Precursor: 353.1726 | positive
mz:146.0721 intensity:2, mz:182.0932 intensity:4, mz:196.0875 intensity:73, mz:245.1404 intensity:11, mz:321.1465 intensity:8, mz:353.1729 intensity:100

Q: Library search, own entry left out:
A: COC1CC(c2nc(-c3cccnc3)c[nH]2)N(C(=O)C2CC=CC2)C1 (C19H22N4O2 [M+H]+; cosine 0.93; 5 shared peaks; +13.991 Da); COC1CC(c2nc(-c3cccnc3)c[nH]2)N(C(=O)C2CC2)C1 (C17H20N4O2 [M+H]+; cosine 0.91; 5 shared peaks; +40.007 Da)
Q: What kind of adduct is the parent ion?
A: [M+H]+
Q: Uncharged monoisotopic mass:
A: 352.1648
Q: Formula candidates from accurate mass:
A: C18H20N6O2 (+1.6 ppm), C19H29O2PS (+7.8 ppm), C9H23F3N6O5 (-8.2 ppm); 59 CHNOPSFCl formulas within 10 ppm
Q: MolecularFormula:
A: C18H20N6O2
Q: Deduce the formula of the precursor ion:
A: C18H21N6O2+
Q: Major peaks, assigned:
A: 321.1465 C17H17N6O+; 245.1404 C13H17N4O+; 196.0875 C12H10N3+; 182.0932 C8H12N3O2+
Q: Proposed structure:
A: COC1CC(c2nc(-c3cccnc3)c[nH]2)N(C(=O)Cc2ccn[nH]2)C1
Q: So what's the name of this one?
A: 1-[(2S,4R)-4-methoxy-2-[4-(pyridin-3-yl)-1H-imidazol-2-yl]pyrrolidin-1-yl]-2-(1H-pyrazol-5-yl)ethan-1-one
Q: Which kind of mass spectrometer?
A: Bruker timsTOF Pro 2
Q: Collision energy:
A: 20 eV
Q: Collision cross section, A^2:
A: 178.2
